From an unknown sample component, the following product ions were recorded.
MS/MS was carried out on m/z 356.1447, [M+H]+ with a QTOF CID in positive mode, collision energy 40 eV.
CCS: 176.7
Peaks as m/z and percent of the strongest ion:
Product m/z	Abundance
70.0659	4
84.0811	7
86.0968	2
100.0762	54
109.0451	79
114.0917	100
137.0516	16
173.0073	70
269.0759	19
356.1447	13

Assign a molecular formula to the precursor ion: C16H23FN3O3S+
The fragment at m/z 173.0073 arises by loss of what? C9H17N3O
Predicted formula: C16H22FN3O3S
Substructure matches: tertiary amine, nitrile, sulfonamide, benzene ring, morpholine, aryl fluoride
Structure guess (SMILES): Cc1cc(S(=O)(=O)N(CCC#N)CCN2CCOCC2)ccc1F
